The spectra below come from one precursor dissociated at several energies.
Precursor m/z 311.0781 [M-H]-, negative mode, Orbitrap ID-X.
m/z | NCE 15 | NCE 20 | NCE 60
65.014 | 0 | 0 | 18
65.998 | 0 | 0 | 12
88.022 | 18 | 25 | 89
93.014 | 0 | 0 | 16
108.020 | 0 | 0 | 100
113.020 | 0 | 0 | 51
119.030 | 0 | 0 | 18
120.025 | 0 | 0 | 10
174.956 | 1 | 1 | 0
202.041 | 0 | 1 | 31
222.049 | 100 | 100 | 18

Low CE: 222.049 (C10H6F2N3O-) most intense. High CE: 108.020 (C4H2N3O-) most intense.
State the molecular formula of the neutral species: C13H14F2N4OS. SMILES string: n1cnn(CC(O)(c2cc(F)ccc2F)C(C)C(N)=S)c1.
